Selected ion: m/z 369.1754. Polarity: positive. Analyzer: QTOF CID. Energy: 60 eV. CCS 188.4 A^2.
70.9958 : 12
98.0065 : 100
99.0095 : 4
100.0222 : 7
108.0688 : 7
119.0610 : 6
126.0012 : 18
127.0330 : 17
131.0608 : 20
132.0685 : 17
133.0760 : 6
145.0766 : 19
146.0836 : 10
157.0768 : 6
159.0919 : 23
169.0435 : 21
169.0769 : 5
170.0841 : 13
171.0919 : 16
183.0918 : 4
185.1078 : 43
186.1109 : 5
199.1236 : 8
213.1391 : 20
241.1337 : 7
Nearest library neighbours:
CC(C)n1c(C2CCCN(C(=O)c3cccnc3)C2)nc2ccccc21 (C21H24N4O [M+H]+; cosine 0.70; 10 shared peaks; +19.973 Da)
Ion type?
[M+H]+
What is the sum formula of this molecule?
C20H24N4OS
Determine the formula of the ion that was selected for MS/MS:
C20H25N4OS+
Assign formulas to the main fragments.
213.1391 C14H17N2+; 185.1078 C12H13N2+; 169.0435 C7H9N2OS+; 159.0919 C10H11N2+; 98.0065 C4H4NS+
The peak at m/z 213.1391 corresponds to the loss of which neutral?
C6H8N2OS
Annotation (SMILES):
CN(Cc1cscn1)C(=O)Cn1c(C2CCCCC2)nc2ccccc21
